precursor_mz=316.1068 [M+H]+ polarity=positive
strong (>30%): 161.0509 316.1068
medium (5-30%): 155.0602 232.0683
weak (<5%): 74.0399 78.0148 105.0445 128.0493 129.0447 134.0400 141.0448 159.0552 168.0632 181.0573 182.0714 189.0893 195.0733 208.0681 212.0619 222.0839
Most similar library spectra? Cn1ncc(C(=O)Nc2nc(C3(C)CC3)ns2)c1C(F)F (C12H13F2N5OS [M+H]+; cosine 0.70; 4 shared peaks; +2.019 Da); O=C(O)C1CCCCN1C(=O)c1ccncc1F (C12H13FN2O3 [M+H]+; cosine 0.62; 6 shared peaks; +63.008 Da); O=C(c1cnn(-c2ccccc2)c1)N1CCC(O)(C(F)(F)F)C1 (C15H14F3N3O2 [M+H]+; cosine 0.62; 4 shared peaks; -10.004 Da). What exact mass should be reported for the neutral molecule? 315.0995. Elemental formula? C14H13F4N3O. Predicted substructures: benzene ring, morpholine, pyrimidine. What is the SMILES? FC(F)c1nc(N2CCOC(C(F)F)C2)c2ccccc2n1. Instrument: Orbitrap ID-X. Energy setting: merged NCE 20/60.
